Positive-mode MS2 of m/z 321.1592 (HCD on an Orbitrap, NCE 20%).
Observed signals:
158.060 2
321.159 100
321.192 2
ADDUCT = [M+H]+
CANDIDATE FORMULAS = C12H24N4O4S (+0.3 ppm), C20H20N2O2 (-1.7 ppm), C13H17FN8O (+3.1 ppm), C9H22F2N4O6 (+3.7 ppm), C14H26Cl2N4 (-4.8 ppm); 17 CHNOPSFCl formulas within 5 ppm
FORMULA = C20H20N2O2
RDBE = 12
SMILES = CCCc1ccc(C(=O)NCc2ccc(-c3ccoc3)nc2)cc1
